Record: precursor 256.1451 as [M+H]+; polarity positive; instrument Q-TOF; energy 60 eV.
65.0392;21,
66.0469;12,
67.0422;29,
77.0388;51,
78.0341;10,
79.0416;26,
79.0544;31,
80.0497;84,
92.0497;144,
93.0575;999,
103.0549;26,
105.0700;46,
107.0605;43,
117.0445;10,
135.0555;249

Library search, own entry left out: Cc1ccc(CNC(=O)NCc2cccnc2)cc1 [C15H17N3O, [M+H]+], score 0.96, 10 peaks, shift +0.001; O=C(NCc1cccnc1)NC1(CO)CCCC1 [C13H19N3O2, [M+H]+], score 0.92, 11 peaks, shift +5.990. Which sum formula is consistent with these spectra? C15H17N3O. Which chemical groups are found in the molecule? urea; benzene ring; pyridine. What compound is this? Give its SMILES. c1cccc(CNC(=O)NCc2cccnc2)c1C.
